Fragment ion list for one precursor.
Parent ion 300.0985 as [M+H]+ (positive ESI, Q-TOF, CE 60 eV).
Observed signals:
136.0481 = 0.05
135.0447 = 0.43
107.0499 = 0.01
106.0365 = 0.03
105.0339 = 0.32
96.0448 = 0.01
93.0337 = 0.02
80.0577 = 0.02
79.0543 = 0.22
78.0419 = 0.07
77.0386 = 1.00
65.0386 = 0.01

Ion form [M+H]+; neutral M computed as 300.0985 - 1.0073 = 299.0912.
Exam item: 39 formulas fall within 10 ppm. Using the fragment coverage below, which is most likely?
C12H14FN3O5 -1.8 ppm, 99%
C15H13N3O4 +2.1 ppm, 99%
C10H14ClN7O2 +4.9 ppm, 99%
C9H14N7O3P +5.5 ppm, 99%
C12H17N3O4S -9.2 ppm, 99%
Result: C15H13N3O4 (+2.1 ppm, RDBE 11). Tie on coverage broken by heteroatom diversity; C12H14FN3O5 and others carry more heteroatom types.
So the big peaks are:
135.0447 C8H7O2+, loss of C7H7N3O2
105.0339 C7H5O+, loss of C8H9N3O3
79.0543 C6H7+, loss of C9H7N3O4
77.0386 C6H5+, loss of C9H9N3O4; phenyl
The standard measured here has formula C15H13N3O4 and structure Cc1occc1-c1nnc(NCc2cccc3c2OCO3)o1.
